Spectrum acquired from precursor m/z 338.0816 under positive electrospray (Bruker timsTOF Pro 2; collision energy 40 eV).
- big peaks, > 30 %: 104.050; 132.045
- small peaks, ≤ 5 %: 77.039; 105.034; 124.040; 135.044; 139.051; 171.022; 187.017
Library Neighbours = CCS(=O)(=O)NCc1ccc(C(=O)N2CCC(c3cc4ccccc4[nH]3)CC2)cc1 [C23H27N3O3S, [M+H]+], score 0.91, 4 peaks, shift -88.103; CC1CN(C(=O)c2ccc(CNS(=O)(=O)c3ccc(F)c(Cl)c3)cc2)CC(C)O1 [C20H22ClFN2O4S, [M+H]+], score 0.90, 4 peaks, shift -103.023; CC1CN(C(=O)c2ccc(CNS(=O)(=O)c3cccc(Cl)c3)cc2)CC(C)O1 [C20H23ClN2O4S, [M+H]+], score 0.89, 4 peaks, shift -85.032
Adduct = [M+H]+
Neutral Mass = 337.0732
Formula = C14H15N3O5S
Rdbe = 9
Smiles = Cn1cc(S(=O)(=O)NCc2ccc(C(=O)O)cc2)cc1C(N)=O
